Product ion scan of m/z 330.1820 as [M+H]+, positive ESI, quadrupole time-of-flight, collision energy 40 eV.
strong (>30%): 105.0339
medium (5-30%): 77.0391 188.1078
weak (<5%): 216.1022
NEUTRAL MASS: 329.1739
FRAGMENTS: 188.1078 C12H14NO+, 105.0339 C7H5O+, 77.0391 C6H5+
FORMULA: C18H23N3O3
SMILES: CC1C(=O)NCCN1C(=O)C1CCCN(C(=O)c2ccccc2)C1
